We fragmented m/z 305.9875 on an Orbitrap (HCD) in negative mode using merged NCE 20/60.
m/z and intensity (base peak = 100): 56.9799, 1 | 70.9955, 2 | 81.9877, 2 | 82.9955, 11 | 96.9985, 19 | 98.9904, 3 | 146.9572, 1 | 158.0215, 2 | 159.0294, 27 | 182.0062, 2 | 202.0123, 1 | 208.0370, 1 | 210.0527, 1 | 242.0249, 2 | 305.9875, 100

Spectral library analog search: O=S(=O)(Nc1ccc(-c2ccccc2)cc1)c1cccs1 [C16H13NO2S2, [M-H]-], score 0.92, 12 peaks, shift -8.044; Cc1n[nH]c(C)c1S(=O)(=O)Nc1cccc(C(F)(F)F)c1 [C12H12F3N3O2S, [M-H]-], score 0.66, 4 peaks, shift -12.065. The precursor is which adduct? [M-H]-. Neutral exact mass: 306.9949. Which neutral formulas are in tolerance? C11H8F3NO2S2 (-0.3 ppm), C9H5N7O2S2 (+0.5 ppm), C13H6FNO5S (-1.0 ppm), C7H12Cl2FN3O3S (-4.1 ppm); 30 CHNOPSFCl formulas within 5 ppm. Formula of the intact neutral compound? C11H8F3NO2S2. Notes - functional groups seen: aniline nitrogen, sulfonamide, benzene ring, thiophene, trifluoromethyl. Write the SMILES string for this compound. S(=O)(=O)(Nc1cccc(C(F)(F)F)c1)c1cccs1.
